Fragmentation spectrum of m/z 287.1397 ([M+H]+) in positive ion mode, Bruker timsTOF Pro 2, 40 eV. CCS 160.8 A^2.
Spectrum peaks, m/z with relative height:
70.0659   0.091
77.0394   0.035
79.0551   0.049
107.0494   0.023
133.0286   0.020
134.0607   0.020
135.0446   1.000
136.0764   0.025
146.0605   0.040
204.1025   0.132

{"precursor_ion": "C16H19N2O3+", "fragments": "204.1025 C12H14NO2+, 146.0605 C9H8NO+, 135.0446 C8H7O2+, 79.0551 C6H7+, 70.0659 C4H8N+", "diagnostic_ions": "77.0394 = phenyl, 70.0659 = pyrrolinium (proline/pyrrolidine immonium)", "formula": "C16H18N2O3", "smiles": "O=C(O)c1ccccc1CN1CCCC1c1cc(C)on1"}
